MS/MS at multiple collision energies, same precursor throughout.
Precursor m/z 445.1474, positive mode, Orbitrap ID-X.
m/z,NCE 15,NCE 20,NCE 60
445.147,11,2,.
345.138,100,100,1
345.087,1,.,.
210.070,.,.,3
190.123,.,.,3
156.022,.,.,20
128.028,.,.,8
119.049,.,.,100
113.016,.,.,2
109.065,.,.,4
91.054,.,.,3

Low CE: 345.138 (C17H21N4O2S+) most intense. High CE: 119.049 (C8H7O+) most intense.
Determine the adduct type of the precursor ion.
[M+H]+
Which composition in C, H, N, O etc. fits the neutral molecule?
C20H24N6O2S2
Annotation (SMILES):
Cc1cccc(C(=O)NC(c2nnc(SCC(=O)Nc3nccs3)n2C)C(C)C)c1
